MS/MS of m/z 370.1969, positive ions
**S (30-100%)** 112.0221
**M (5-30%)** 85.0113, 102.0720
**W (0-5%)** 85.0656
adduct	[M+H]+
candidate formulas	C19H32NO2PS (+1.3 ppm), C18H28FN3O2S (+2.7 ppm), C17H30ClF2NO3 (+3.8 ppm); 51 CHNOPSFCl formulas within 10 ppm
formula	C18H28FN3O2S
smiles	Cc1ncsc1CN1CC(F)CC1CN(C)C(=O)CC1CCCCO1
instrument	Bruker timsTOF Pro 2
collision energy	60 eV
ccs	184.2
